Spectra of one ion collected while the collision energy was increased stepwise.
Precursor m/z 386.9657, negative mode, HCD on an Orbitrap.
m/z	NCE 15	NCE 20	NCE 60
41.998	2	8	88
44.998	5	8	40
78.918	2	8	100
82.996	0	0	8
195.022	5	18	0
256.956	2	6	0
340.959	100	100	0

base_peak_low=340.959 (C12H10BrN2O3S-); base_peak_high=78.918 (Br-)
- Determine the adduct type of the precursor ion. [M+HCOO]-
- Which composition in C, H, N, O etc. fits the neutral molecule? C12H11BrN2O3S
- Structure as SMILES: O=C(NCCNC(=O)c1cccs1)c1ccc(Br)o1
